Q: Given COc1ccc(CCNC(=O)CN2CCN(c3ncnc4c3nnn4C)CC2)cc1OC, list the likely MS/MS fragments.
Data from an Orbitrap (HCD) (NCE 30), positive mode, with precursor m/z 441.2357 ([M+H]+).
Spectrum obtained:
82.0651 23
177.0882 334
202.0864 26
203.1041 60
206.1149 36
208.1334 31
232.1304 999
441.2343 229
